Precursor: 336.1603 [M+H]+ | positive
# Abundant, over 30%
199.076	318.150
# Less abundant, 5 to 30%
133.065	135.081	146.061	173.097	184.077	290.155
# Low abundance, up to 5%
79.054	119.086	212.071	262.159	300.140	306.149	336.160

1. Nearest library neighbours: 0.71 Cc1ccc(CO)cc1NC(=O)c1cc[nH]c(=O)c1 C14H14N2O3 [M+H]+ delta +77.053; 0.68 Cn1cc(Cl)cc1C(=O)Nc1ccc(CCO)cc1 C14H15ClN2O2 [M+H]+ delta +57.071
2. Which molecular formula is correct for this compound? C21H21NO3
3. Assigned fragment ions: 318.150 C21H20NO2+; 290.155 C20H20NO+; 262.159 C19H20N+; 199.076 C13H11O2+; 184.077 C12H10NO+; 173.097 C12H13O+; 146.061 C9H8NO+; 133.065 C9H9O+
4. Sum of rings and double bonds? 12
5. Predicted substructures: amide; alcohol; benzene ring; furan
6. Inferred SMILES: CCc1ccc(-c2ccc(C(=O)Nc3cc(CO)ccc3C)o2)cc1
7. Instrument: Bruker timsTOF Pro 2
8. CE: 20 eV
9. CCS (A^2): 190.0
